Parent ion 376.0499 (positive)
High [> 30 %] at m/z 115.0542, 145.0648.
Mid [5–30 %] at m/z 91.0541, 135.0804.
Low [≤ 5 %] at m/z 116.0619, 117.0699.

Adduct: [M+H]+
Neutral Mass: 375.0429
Candidate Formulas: C10H16ClF5NO4P (+0.2 ppm), C19H15Cl2NO3 (-0.7 ppm), C13H16Cl2N5O2P (+2.0 ppm), C9H14F5NO7S (+4.0 ppm); 77 CHNOPSFCl formulas within 5 ppm
Formula: C19H15Cl2NO3
Precursor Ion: C19H16Cl2NO3+
Fragments: 145.0648 C10H9O+, 135.0804 C9H11O+, 116.0619 C9H8+, 115.0542 C9H7+, 91.0541 C7H7+
Diagnostic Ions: 91.0541 = benzyl/tropylium
Smiles: O=C(CC1(O)C(=O)Nc2c(Cl)ccc(Cl)c21)c1ccc(C2CC2)cc1
Instrument: Orbitrap ID-X
Collision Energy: 60% (normalized)
